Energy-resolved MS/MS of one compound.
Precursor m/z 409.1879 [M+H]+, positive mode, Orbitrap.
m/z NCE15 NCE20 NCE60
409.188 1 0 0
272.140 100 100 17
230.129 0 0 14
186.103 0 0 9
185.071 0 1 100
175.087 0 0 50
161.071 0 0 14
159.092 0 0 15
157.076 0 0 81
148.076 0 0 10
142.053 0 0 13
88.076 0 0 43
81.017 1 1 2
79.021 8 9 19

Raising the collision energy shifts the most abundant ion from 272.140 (C15H18N3O2+) to 185.071 (C11H9N2O+).
Formula: C22H24N4O4
Smiles: Cc1cc(C(C)Nc2ccccc2C(=O)O)c2nc(N3CCOCC3)cc(=O)n2c1
